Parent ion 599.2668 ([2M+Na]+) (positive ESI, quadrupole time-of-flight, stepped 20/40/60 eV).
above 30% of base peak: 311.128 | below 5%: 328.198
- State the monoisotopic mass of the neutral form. 288.1386
- Which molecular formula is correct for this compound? C15H17FN4O
